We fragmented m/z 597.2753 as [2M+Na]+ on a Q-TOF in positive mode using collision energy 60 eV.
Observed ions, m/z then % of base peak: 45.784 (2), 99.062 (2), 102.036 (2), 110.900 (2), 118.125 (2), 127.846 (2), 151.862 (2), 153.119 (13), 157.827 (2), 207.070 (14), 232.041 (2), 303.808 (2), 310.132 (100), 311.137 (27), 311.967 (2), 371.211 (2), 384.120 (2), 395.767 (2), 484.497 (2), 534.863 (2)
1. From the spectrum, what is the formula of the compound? C16H18FN3O
2. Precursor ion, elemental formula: C32H36F2N6NaO2+
3. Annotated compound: 2-(3-fluorophenyl)-1-[3-(1H-pyrazol-5-yl)piperidin-1-yl]ethan-1-one
4. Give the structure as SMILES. O=C(Cc1cccc(F)c1)N1CCCC(c2ccn[nH]2)C1
